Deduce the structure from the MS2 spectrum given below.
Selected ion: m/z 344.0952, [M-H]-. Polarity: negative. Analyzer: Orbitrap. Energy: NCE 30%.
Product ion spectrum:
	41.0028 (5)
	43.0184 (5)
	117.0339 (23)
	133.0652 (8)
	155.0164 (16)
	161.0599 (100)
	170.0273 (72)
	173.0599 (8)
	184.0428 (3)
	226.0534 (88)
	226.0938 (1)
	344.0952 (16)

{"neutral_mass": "345.1035", "fragments": "226.0534 C10H12NO3S-; 170.0273 C7H8NO2S-; 161.0599 C10H9O2-; 155.0164 C7H7O2S-; 117.0339 C8H5O-", "formula": "C18H19NO4S", "rdbe": "10", "smiles": "Cc1cccc(S(=O)(=O)NCCC(O)c2cc3ccccc3o2)c1"}
